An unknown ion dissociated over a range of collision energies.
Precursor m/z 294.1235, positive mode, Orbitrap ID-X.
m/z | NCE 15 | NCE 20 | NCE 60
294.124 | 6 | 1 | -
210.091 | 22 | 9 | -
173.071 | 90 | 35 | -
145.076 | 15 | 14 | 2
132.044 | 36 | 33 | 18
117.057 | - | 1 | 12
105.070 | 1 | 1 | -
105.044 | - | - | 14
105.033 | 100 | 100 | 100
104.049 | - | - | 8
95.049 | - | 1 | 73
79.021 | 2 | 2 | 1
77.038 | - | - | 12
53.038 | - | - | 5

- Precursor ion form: [M+H]+
- What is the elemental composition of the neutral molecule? C17H15N3O2
- Proposed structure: Cc1noc(C(NC(=O)c2ccccc2)c2ccccc2)n1
